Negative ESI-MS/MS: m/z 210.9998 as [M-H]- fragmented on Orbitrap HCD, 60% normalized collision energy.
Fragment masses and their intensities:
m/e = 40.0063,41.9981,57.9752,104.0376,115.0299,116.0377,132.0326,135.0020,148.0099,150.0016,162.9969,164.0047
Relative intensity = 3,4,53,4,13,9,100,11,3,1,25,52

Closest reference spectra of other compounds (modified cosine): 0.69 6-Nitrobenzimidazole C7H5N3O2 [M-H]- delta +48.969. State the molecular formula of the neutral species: C8H8N2OS2. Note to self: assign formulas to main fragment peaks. 164.0047 C7H4N2OS-; 162.9969 C7H3N2OS-; 57.9752 CNS-. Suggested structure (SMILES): S(C)C1=N[S+]([O-])c2ccccc2N1.
